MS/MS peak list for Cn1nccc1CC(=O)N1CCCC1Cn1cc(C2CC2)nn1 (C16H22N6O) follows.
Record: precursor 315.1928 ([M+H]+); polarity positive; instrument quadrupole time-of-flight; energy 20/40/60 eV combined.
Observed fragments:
DOMINANT, > 30 %: 206.130 [C11H16N3O+]
INTERMEDIATE, 5–30 %: 84.082 [C5H10N+] 95.062 [C5H7N2+]
MINOR, ≤ 5 %: 315.194 [C16H23N6O+]
Collision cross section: 165.6
